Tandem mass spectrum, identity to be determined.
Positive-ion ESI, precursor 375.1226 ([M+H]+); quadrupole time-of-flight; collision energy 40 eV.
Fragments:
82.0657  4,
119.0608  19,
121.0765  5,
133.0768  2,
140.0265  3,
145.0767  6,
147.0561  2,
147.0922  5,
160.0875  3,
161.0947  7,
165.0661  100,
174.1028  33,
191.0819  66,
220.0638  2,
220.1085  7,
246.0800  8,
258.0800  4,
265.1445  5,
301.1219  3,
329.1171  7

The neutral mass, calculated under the [M+H]+ assumption, is 375.1226 - 1.0073 = 374.1153 Da.
Filtering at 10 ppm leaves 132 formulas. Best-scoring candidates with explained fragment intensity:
C18H19ClN4O3 +2.0 ppm, 100%
C16H18N6O3S -2.1 ppm, 100%
C17H19N4O4P +2.5 ppm, 100%
C17H24Cl2N2O3 -2.9 ppm, 100%
Tie-break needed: C18H19ClN4O3 = C16H18N6O3S on fragment coverage. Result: C18H19ClN4O3 (+2.0 ppm, RDBE 11).
With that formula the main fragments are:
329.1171 C17H18ClN4O+, loss of formic acid (or H2O + CO) (CH2O2)
220.1085 C11H14N3O2+, loss of C7H6ClNO
191.0819 C10H11N2O2+, loss of C8H9ClN2O
174.1028 C10H12N3+, loss of C8H8ClNO3
165.0661 C8H9N2O2+, loss of C10H11ClN2O
147.0922 C9H11N2+, loss of C9H9ClN2O3
145.0767 C9H9N2+, loss of C9H11ClN2O3
121.0765 C7H9N2+, loss of C11H11ClN2O3
119.0608 C7H7N2+, loss of C11H13ClN2O3
Proposed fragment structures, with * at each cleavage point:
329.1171 *c1cccc(N2CCN(CC(=O)Nc3ccc(Cl)cc3)CC2)n1
220.1085 *CN1CCN(c2cccc(C(=O)O)n2)CC1
191.0819 *CCN(CC*)c1cccc(C(=O)O)n1
174.1028 *CN1CCN(c2cccc(*)n2)CC1
Hence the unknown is O=C(CN1CCN(c2cccc(C(=O)O)n2)CC1)Nc1ccc(Cl)cc1, corresponding to C18H19ClN4O3.
